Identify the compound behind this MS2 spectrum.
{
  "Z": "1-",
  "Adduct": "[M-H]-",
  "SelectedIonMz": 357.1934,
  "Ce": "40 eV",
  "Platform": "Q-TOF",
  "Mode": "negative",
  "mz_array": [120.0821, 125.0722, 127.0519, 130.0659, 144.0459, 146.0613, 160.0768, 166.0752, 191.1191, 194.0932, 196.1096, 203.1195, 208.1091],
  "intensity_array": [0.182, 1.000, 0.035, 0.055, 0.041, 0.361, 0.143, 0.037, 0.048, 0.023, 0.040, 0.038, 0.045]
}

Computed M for [M-H]-: 357.1934 + 1.0073 = 358.2007
Searched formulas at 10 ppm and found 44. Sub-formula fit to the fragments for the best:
C19H26N4O3 +0.5 ppm, 100%
C12H26N10OS -1.4 ppm, 98%
C13H27N8O2P +3.4 ppm, 100%
C12H23FN10O2 +4.8 ppm, 100%
Candidate C19H26N4O3 preferred (+0.5 ppm, RDBE 9); candidates such as C13H27N8O2P achieve the same coverage only with more heteroatom kinds.
Reading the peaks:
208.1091 C10H14N3O2-, loss of C9H11NO
191.1191 C11H15N2O-, loss of C8H10N2O2
160.0768 C10H10NO-, loss of C9H15N3O2
146.0613 C9H8NO-, loss of C10H17N3O2
130.0659 C9H8N-, loss of C10H17N3O3
125.0722 C6H9N2O-, loss of C13H16N2O2
120.0821 C8H10N-, loss of C11H15N3O3
Matched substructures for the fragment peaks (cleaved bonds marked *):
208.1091 *CN(C)CC(=O)Nc1cc(C(C)C)no1
191.1191 *N(C)CC(=O)Nc1ccccc1CC
160.0768 *CC(=O)Nc1ccccc1CC
146.0613 *C(=O)Nc1ccccc1CC
Solution: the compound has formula C19H26N4O3 and SMILES CCc1ccccc1NC(=O)CN(C)CC(=O)Nc1cc(C(C)C)no1.
